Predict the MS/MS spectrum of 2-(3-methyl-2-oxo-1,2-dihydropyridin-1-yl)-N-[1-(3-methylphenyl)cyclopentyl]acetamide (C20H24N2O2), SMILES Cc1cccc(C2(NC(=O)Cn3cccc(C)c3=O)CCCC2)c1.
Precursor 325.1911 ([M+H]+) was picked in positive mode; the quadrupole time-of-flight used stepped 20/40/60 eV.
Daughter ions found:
77.039; 2 [C6H5+] | 79.055; 4 [C6H7+] | 92.050; 23 [C6H6N+] | 94.066; 7 [C6H8N+] | 103.055; 4 [C8H7+] | 105.070; 97 [C8H9+] | 122.061; 32 [C7H8NO+] | 150.056; 100 [C8H8NO2+] | 159.117; 77 [C12H15+] | 167.082; 10 [C8H11N2O2+]
CCS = 253.5
